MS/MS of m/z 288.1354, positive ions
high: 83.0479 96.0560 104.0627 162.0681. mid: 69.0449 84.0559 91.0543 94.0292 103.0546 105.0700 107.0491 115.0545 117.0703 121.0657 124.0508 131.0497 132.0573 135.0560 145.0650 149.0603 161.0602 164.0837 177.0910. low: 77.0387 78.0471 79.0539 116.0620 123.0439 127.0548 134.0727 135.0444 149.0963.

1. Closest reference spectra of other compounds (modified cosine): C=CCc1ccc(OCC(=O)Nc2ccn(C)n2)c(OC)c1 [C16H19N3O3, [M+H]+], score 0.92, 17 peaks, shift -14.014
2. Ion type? [M+H]+
3. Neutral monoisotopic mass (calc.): 287.1270
4. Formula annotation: C15H17N3O3
5. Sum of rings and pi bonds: 9
6. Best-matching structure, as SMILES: c1cc(NC(=O)COc2ccc(CC=C)cc2OC)n[nH]1
7. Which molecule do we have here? 2-[2-methoxy-4-(prop-2-en-1-yl)phenoxy]-N-(1H-pyrazol-3-yl)acetamide
8. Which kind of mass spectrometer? Bruker timsTOF Pro 2
9. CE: 40 eV
10. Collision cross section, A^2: 170.1
